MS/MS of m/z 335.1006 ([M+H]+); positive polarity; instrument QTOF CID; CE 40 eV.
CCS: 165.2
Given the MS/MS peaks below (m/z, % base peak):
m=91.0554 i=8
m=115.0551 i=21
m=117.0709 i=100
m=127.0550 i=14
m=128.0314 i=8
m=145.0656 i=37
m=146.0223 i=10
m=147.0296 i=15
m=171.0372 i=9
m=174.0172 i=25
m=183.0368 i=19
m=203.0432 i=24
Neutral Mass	334.0929
Precursor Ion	C17H14F3N2O2+
Fragments	203.0432 C8H6F3N2O+, 183.0368 C8H5F2N2O+, 174.0172 C7H3F3NO+, 147.0296 C6H4F3N+, 146.0223 C6H3F3N+
Formula	C17H13F3N2O2
Groups	amide; benzene ring; pyridine; furan; trifluoromethyl
Smiles	O=C(NCCc1cc2ccccc2o1)c1ccc(C(F)(F)F)nc1
Name	N-[2-(1-benzofuran-2-yl)ethyl]-6-(trifluoromethyl)pyridine-3-carboxamide
